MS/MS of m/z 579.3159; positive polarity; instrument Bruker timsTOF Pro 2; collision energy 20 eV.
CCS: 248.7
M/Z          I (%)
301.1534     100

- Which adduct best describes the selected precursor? [2M+Na]+
- What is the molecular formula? C15H22N2O3
